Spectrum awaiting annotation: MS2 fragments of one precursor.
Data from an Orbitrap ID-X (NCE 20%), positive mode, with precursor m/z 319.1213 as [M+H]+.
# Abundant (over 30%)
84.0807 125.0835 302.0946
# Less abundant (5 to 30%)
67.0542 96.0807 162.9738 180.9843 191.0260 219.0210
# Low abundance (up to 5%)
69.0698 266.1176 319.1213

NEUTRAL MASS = 318.1135
PRECURSOR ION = C17H20ClN2O2+
FRAGMENTS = 302.0946 C17H17ClNO2+; 191.0260 C11H8ClO+; 125.0835 C7H11NO+; 84.0807 C5H10N+; 67.0542 C5H7+
NEUTRAL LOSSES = H3N (ammonia) to 302.0946
FORMULA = C17H19ClN2O2
RDBE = 9
GROUPS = amide; primary amine; benzene ring; aryl chloride
SMILES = NC(CNC(=O)COc1ccc(Cl)c2ccccc12)C1CC1
